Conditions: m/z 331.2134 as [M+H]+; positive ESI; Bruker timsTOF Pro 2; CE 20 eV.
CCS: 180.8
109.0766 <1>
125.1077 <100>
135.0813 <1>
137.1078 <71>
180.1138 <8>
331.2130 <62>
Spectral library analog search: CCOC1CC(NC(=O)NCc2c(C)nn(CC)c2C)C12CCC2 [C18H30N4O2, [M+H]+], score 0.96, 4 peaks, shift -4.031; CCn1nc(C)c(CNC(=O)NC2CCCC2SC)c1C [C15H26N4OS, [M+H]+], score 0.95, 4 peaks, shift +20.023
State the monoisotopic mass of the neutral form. 330.2056
Which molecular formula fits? C18H26N4O2
Annotated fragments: 180.1138 C9H14N3O+; 137.1078 C8H13N2+; 125.1077 C7H13N2+
Enter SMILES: CCn1nc(C)c(CNC(=O)NCCc2ccccc2OC)c1C
Can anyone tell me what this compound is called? 3-[(1-ethyl-3,5-dimethyl-1H-pyrazol-4-yl)methyl]-1-[2-(2-methoxyphenyl)ethyl]urea
